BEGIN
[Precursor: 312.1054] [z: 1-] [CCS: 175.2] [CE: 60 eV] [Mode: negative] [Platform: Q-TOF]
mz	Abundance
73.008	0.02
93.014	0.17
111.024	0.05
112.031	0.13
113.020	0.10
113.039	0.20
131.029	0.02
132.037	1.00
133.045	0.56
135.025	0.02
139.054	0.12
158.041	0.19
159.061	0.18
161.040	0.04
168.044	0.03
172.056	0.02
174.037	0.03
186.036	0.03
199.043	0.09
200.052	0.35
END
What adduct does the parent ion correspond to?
[M-H]-
exact_mass_neutral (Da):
313.1126
Provide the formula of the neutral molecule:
C15H17F2NO4
Any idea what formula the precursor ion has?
C15H16F2NO4-
Best-matching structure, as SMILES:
c1(F)cccc(F)c1C1CC1C(=O)N(CCOC)CC(=O)O
